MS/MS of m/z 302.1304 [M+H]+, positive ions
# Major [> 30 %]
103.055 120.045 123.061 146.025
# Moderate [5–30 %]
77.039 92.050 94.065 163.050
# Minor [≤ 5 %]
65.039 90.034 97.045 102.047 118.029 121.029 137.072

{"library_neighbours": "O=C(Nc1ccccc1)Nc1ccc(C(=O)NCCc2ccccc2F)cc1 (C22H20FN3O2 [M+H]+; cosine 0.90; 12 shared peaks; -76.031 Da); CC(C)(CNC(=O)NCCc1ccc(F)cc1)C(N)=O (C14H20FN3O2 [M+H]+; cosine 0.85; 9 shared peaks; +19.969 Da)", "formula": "C16H16FN3O2", "fragments": "123.061 C8H8F+, 120.045 C7H6NO+, 103.055 C8H7+", "smiles": "C(CNC(=O)c1ccc(NC(N)=O)cc1)c1ccc(F)cc1", "name": "4-(carbamoylamino)-N-[2-(4-fluorophenyl)ethyl]benzamide", "instrument": "Bruker timsTOF Pro 2", "collision_energy": "40 eV", "ccs": "174.1"}
